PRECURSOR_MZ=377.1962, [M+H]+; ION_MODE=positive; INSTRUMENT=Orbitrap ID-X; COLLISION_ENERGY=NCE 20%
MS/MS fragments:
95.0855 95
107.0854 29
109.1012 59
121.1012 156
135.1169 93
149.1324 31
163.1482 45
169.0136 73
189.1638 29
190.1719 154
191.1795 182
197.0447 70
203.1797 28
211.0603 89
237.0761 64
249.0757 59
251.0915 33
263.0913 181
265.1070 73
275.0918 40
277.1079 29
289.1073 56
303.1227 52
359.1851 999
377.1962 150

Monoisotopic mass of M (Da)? 376.1886
Precursor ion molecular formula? C21H29O6+
Fragmentation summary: 359.1851 C21H27O5+; 263.0913 C14H15O5+; 191.1795 C14H23+; 190.1719 C14H22+; 121.1012 C9H13+
m/z 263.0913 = C14H15O5+
Precursor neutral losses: H2O (water) to 359.1851
Write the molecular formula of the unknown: C21H28O6
Double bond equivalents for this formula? 8
Likely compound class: Organoheterocyclic compounds > Naphthopyrans
Which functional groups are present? carboxylic acid, alcohol
Resolved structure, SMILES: CC12CCC3C(C)(C)C(O)CCC3(C)C1Cc1c(oc(C(=O)O)cc1=O)O2
